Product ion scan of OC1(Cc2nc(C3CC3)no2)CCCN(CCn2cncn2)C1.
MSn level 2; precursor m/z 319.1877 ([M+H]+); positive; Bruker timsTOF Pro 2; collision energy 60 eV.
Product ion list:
Ion m/z  Relative intensity  Ion
122.097  100  C8H12N+
126.092  83  C7H12NO+
96.082  20  C6H10N+
98.097  18  C6H12N+
108.081  18  C7H10N+
94.066  13  C6H8N+
80.050  13  C5H6N+
140.108  9  C8H14NO+
107.073  8  C7H9N+
98.061  7  C5H8NO+
106.066  7  C7H8N+
77.040  5
120.082  5  C8H10N+
81.071  4  C6H9+
109.090  4  C7H11N+
79.055  4  C6H7+
